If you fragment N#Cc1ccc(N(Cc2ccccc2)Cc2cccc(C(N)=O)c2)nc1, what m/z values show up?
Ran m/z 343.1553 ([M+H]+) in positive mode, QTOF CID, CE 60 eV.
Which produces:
M/Z: 65.039,77.039,79.055,91.055,106.066,116.050,134.060
Relative intensity: 0.03,0.07,0.07,1.00,0.13,0.02,0.12
assignment: -,C6H5+,C6H7+,C7H7+,C7H8N+,C8H6N+,C8H8NO+
Ion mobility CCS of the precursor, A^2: 187.2
